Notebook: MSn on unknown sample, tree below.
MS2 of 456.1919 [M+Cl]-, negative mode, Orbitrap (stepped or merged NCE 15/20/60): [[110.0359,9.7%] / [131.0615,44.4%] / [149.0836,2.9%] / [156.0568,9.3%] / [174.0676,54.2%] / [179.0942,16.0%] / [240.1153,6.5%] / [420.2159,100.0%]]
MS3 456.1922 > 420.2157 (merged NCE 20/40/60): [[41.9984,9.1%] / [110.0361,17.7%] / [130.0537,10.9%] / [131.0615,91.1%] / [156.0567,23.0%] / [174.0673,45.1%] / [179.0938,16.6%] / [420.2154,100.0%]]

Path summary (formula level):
C22H27ClN7O2- -(ClH)-> C22H26N7O2-
- what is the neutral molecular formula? C22H27N7O2
- SMILES: Cc1nc2c(C(=O)NC3CCCN(c4cc(N5CCOCC5)ncn4)C3)cccc2[nH]1
